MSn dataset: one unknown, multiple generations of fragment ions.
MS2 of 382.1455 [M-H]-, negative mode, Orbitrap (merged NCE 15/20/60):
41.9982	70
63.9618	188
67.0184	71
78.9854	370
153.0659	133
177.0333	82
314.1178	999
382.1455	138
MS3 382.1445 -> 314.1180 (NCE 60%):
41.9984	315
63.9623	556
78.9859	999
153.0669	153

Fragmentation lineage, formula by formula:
C17H24N3O5S- -(C4H4O)-> C13H20N3O4S-
1. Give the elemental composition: C17H25N3O5S
2. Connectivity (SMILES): O=C(NCCN1CCS(=O)(=O)CC1)C1CCCCN1C(=O)c1ccco1
